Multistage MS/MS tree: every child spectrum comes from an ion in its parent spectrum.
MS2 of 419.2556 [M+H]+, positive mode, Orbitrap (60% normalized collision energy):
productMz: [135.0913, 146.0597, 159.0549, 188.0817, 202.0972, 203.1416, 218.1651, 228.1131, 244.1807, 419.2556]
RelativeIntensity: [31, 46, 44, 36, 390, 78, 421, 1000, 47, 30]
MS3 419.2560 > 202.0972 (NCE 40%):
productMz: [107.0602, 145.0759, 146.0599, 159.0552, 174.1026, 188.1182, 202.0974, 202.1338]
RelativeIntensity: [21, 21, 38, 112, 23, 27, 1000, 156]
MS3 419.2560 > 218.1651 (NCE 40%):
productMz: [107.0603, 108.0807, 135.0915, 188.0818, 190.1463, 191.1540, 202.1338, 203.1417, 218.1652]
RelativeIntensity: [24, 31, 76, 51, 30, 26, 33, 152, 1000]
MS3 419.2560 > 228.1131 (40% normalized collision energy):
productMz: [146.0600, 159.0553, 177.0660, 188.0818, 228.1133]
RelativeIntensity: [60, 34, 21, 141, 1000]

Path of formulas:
C24H31N6O+ -(C13H19N3)-> C11H12N3O+
C24H31N6O+ -(C11H11N3O)-> C13H20N3+
C24H31N6O+ -(C11H17N3)-> C13H14N3O+
Determine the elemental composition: C24H30N6O. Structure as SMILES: Cn1c(N2CCN(c3nc(C(C)(C)C)nc4c3CCC4)CC2)nc2ccccc2c1=O.
